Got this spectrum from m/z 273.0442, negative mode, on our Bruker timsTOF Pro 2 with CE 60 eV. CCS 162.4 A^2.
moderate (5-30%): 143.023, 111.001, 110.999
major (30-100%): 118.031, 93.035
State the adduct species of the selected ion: [M-H]-
Identify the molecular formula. C14H11ClN2O2
Functional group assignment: amide; benzene ring; aryl chloride
State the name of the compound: 4-(4-chlorobenzamido)benzamide
Elucidated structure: NC(=O)c1ccc(NC(=O)c2ccc(Cl)cc2)cc1
